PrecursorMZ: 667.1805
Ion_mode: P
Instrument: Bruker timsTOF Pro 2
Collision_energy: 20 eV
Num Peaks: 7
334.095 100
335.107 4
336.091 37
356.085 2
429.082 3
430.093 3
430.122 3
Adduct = [2M+H]+
Neutral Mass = 333.0880
Formula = C16H16ClN3O3
Precursor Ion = C32H33Cl2N6O6+
Fragments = 334.095 C16H17ClN3O3+
Smiles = Cc1ocnc1C(=O)N(C)C1CCN(c2ccccc2Cl)C1=O
